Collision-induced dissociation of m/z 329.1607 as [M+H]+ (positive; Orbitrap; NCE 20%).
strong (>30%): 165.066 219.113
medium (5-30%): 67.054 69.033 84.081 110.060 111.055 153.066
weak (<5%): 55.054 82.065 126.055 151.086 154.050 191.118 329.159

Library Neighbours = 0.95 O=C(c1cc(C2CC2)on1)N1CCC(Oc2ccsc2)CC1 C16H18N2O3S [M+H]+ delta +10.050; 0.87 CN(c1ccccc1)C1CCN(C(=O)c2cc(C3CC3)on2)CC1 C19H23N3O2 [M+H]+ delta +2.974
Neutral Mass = 328.1535
Formula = C17H20N4O3
Diagnostic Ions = 84.081 = tetrahydropyridinium (piperidine type)
Groups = amide; piperidine
Smiles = C1CN(C(=O)c2cc(C3CC3)on2)CCC1Oc1ccc(C)nn1
